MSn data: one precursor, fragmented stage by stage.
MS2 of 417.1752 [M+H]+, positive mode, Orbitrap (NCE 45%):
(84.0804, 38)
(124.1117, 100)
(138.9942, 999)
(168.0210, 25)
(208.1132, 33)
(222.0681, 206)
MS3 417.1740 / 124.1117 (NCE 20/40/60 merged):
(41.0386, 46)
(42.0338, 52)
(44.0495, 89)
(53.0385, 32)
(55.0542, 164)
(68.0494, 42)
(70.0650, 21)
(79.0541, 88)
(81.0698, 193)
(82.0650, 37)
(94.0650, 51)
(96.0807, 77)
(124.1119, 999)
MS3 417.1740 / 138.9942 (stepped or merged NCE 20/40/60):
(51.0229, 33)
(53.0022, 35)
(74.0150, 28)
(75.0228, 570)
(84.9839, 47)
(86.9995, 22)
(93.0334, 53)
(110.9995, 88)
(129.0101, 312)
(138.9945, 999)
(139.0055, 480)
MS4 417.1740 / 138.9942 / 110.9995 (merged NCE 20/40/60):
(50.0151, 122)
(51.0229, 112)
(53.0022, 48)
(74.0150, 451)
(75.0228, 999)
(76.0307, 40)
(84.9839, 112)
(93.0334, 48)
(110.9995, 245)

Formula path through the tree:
C23H27ClFN2O2+, minus C15H13ClFNO2 gives C8H14N+
Formula	C23H26ClFN2O2
Smiles	O=C(c1ccc(Cl)cc1)N1CCC(N2CCC(Oc3ccccc3F)CC2)CC1
